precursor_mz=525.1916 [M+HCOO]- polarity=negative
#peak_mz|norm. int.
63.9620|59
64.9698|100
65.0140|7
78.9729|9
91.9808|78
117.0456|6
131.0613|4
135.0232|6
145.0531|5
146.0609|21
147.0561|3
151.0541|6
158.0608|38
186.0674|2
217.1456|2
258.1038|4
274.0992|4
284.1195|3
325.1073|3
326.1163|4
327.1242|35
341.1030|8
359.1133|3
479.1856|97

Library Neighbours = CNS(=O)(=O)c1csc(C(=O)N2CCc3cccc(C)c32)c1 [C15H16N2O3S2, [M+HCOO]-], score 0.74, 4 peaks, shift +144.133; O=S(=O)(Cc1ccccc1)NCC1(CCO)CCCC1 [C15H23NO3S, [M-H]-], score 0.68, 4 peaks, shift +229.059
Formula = C24H28N6O3S
Fragments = 479.1856 C24H27N6O3S-, 151.0541 C4H11N2O2S-, 146.0609 C9H8NO-, 91.9808 CH2NO2S-, 78.9729 HNO2S-, 65.0140 C3HN2-, 64.9698 HO2S-, 63.9620 O2S-
Neutral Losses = CH2O2 (formic acid from the adduct) to 479.1856
Rdbe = 14
Name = Sulfatinib
Smiles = c1(C)cc2cc(Oc3ccnc(Nc4cccc(CS(=O)(=O)NCCN(C)C)c4)n3)ccc2[nH]1
Instrument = Orbitrap ID-X
Collision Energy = stepped or merged NCE 15/20/60
